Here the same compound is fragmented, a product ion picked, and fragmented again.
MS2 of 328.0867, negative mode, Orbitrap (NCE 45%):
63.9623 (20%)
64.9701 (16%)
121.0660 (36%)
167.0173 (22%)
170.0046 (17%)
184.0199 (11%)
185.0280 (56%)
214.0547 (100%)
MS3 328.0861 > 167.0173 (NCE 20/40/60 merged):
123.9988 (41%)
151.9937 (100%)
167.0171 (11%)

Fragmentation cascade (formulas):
C14H18NO6S- -(C6H11NO4)-> C8H7O2S-
Q: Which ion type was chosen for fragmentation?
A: [M-H]-
Q: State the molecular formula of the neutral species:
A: C14H19NO6S
Q: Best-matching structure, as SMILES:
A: COc1ccc(S(=O)(=O)N(C)C2CCOC2)c(CC(=O)O)c1
